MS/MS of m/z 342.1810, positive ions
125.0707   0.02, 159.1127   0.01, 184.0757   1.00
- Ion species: [M+H]+
- Neutral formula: C19H23N3O3
- Precursor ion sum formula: C19H24N3O3+
- Proposed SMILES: COCC(=O)N1CCN(C(=O)c2c[nH]cc2Cc2ccccc2)CC1
- Instrument: Orbitrap ID-X
- CE: NCE 30
